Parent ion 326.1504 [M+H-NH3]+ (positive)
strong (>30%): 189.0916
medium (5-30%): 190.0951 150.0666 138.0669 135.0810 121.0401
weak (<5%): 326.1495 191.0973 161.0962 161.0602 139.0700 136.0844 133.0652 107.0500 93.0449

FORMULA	C18H22N4O3
FRAGMENTS	189.0916 C12H13O2+, 161.0962 C11H13O+, 150.0666 C7H8N3O+, 138.0669 C6H8N3O+, 135.0810 C9H11O+, 133.0652 C9H9O+, 121.0401 C6H5N2O+, 107.0500 C7H7O+
RDBE	10
SMILES	C(CNC(=O)c1cnc(C)cn1)(Cc1ccc(OCC)cc1)C(N)=O
NAME	2-[(4-ethoxyphenyl)methyl]-3-[(5-methylpyrazin-2-yl)formamido]propanamide
INSTRUMENT	Bruker timsTOF Pro 2
COLLISION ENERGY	20 eV
CCS	187.0
